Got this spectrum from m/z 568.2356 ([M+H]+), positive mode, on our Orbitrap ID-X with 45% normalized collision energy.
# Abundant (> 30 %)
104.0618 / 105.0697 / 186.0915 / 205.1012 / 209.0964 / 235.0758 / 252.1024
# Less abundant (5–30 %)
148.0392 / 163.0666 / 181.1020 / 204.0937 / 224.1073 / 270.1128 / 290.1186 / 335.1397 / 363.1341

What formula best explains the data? C32H30FN5O4. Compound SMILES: N#Cc1ccc(N2CCN(Cc3ccc(COc4cccc5c4CN(C4CCC(=O)NC4=O)C5=O)cc3)CC2)c(F)c1. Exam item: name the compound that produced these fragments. Mezigdomide.
